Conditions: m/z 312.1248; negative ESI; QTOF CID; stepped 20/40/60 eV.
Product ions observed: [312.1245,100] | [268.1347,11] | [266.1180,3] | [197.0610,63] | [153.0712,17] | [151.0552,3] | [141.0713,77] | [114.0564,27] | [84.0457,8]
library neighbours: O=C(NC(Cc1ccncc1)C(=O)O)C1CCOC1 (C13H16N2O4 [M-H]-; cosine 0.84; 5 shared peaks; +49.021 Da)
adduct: [M-H]-
neutral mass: 313.1314
formula: C18H19NO4
fragments: 268.1347 C17H18NO2-; 266.1180 C17H16NO2-; 197.0610 C13H9O2-; 153.0712 C12H9-; 141.0713 C11H9-; 114.0564 C5H8NO2-; 84.0457 C4H6NO-
neutral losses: CO2 (carbon dioxide) to 268.1347; CH2O2 (formic acid (or H2O + CO)) to 266.1180
groups: carboxylic acid; amide; benzene ring
smiles: O=C(O)C(Cc1cccc2ccccc12)NC(=O)C1CCCO1
